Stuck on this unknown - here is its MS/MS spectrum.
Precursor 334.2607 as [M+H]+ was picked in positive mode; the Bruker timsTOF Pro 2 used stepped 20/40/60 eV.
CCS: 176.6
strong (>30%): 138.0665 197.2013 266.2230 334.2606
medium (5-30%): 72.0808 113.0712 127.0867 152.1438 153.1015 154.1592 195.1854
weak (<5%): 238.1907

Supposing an [M+H]+ ion, M works out to 334.2607 - 1.0073 = 333.2534 Da.
Candidates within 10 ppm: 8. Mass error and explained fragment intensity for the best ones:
C18H31N5O +1.7 ppm, 100%
C15H32FN5O2 -1.7 ppm, 50%
C16H36N3O2P -3.3 ppm, 50%
Most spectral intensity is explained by C18H31N5O; it sits at +1.7 ppm with RDBE 6.
Sub-formulas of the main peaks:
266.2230 C15H28N3O+, loss of C3H4N2
197.2013 C12H25N2+, loss of C6H7N3O
195.1854 C12H23N2+, loss of C6H9N3O
154.1592 C10H20N+, loss of C8H12N4O
152.1438 C10H18N+, loss of C8H14N4O
138.0665 C6H8N3O+, loss of C12H24N2
127.0867 C6H11N2O+, loss of C12H21N3
113.0712 C5H9N2O+, loss of C13H23N3
72.0808 C4H10N+, loss of C14H22N4O
Which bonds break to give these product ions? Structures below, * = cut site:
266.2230 *CCNC(=O)N1CCCN(CC2CCCCC2)CC1
197.2013 *N1CCCN(CC2CCCCC2)CC1
195.1854 *N1CCCN(CC2CCCCC2)CC1
138.0665 *C(=O)NCCn1ccnc1
With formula C18H31N5O, the structure that explains the spectrum is O=C(NCCn1ccnc1)N1CCCN(CC2CCCCC2)CC1.
